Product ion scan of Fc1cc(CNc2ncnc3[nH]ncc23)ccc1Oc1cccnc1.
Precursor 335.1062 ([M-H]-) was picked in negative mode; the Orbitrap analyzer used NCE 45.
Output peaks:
92.025;247
94.030;179 = C5H4NO-
105.033;184
119.036;369 = C5H3N4-
128.071;277
132.031;239 = C5H2N5-
133.039;1000 = C5H3N5-
335.105;135 = C17H12FN6O-
